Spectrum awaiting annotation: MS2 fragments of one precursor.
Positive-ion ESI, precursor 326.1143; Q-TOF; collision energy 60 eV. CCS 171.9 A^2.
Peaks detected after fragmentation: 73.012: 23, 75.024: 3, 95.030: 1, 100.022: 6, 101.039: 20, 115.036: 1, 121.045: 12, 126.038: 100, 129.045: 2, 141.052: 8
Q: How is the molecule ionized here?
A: [M+H]+
Q: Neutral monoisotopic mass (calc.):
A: 325.1060
Q: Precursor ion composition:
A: C15H18F2N3OS+
Q: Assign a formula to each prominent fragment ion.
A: 141.052 C8H7F2+, 121.045 C8H6F+, 100.022 C4H6NS+
Q: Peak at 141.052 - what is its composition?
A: C8H7F2+
Q: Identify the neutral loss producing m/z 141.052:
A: C7H11N3OS
Q: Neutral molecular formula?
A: C15H17F2N3OS
Q: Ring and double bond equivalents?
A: 8
Q: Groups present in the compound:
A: urea, benzene ring, thiazole, aryl fluoride
Q: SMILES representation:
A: Cc1csc(C(C)NC(=O)NC(C)c2ccc(F)cc2F)n1
Q: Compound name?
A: 1-[1-(2,4-difluorophenyl)ethyl]-3-[1-(4-methyl-1,3-thiazol-2-yl)ethyl]urea
